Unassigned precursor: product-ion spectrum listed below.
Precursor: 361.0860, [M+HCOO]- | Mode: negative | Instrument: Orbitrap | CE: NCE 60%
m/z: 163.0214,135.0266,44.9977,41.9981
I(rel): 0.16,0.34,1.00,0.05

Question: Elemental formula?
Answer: C16H16N2O3S
Question: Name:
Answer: N-[2-(furan-2-yl)-2-(thiophen-2-yl)ethyl]-3,5-dimethyl-1,2-oxazole-4-carboxamide
Question: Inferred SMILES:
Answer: Cc1noc(C)c1C(=O)NCC(c1ccco1)c1cccs1
